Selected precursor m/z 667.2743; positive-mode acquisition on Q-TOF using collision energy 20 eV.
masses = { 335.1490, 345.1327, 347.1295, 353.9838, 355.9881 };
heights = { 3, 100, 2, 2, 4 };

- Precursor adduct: [2M+Na]+
- Top-ranked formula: C18H18N4O2
- What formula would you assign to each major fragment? 345.1327 C18H18N4NaO2+
